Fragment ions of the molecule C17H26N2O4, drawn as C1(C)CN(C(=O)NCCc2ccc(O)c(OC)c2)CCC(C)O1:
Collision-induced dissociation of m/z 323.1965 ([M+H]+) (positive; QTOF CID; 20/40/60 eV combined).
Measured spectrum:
#Mass;I;annotation
70.066;0.09;C4H8N+
88.076;0.34;C4H10NO+
112.113;0.05;C7H14N+
114.055;0.08;C5H8NO2+
130.123;1.00;C7H16NO+
151.076;0.04;C9H11O2+
156.102;0.08;C8H14NO2+
323.198;0.07;C17H27N2O4+
CCS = 175.1
